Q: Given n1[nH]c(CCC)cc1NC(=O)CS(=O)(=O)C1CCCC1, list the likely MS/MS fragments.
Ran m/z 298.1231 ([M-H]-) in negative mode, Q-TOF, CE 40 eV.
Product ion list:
**large [above 30% of base peak]** 150.0672
**medium [5-30%]** 121.0277 78.9856
